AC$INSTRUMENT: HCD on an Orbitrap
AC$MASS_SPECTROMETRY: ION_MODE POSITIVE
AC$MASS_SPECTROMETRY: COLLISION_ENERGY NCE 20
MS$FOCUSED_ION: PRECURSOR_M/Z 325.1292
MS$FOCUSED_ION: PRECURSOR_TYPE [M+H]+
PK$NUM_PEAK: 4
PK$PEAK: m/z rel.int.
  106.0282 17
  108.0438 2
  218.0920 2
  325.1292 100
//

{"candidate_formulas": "C9H17F5N4O3 (-0.5 ppm), C17H16N4O3 (-1.0 ppm), C14H22F2O4S (+3.8 ppm), C17H19ClF2N2 (+4.4 ppm); 26 CHNOPSFCl formulas within 5 ppm", "formula": "C17H16N4O3", "fragments": "106.0282 C6H4NO+", "rdbe": "12", "groups": "amide; pyridine; piperidine; furan", "smiles": "O=C(c1cccnc1)N1CCC(c2nnc(-c3ccco3)o2)CC1"}
